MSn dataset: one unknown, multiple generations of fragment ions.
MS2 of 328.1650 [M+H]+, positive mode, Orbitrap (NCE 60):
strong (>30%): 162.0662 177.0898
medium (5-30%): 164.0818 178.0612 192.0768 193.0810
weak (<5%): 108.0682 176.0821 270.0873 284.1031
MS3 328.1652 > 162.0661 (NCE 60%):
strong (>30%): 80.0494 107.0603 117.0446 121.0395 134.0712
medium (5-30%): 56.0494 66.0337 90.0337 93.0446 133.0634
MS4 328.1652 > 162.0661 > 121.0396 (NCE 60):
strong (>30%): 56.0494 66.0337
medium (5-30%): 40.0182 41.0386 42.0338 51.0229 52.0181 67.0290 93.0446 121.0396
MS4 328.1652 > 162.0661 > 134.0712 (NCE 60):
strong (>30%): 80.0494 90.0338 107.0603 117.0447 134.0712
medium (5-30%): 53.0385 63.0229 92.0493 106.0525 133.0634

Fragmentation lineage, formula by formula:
C18H22N3O3+ -(C10H14O2)-> C8H8N3O+ -(C2H3N)-> C6H5N2O+
C18H22N3O3+ -(C10H14O2)-> C8H8N3O+ -(CO)-> C7H8N3+
1. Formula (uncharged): C18H21N3O3
2. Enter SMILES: CCCOc1cccc(Oc2cc3c(cc2N)n(C)c(=O)n3C)c1
